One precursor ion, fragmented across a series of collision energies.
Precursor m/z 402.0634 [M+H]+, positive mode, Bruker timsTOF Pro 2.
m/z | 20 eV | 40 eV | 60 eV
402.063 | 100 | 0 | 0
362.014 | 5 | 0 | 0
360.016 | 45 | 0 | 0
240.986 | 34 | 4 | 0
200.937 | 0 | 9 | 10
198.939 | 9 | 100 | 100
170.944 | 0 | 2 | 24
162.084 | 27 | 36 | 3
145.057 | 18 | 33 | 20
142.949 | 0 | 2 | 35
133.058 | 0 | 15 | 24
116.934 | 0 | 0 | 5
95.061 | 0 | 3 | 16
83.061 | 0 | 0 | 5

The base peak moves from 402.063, C16H19BrF2N3O2+, at the lowest energy to 198.939, C7H4BrO2+, at the highest.
fragments	360.016 C13H13BrF2N3O2+; 240.986 C10H10BrO2+; 198.939 C7H4BrO2+; 170.944 C6H4BrO+; 162.084 C6H10F2N3+; 145.057 C6H7F2N2+; 142.949 C5H4Br+; 133.058 C5H7F2N2+
formula	C16H18BrF2N3O2
smiles	CC(C)Oc1cc(Br)ccc1C(=O)NCCc1nccn1C(F)F
name	4-bromo-N-{2-[1-(difluoromethyl)-1H-imidazol-2-yl]ethyl}-2-(propan-2-yloxy)benzamide
